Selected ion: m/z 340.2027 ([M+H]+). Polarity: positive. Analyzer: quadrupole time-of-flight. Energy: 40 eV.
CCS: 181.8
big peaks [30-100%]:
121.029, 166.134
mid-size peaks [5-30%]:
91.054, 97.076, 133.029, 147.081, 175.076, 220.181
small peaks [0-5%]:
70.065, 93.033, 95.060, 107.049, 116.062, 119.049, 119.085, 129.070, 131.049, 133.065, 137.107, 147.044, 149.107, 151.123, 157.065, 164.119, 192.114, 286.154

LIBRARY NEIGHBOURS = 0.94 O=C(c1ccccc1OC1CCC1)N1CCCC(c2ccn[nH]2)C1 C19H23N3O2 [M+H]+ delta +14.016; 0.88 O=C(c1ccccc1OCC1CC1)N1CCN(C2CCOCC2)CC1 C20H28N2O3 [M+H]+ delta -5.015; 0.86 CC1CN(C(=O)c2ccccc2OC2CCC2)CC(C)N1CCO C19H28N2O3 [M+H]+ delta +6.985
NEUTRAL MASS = 339.1947
FORMULA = C20H25N3O2
GROUPS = amide; benzene ring; piperidine; pyrazole
SMILES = Cc1cc(C2CCCN(C(=O)c3ccccc3OC3CCC3)C2)n[nH]1
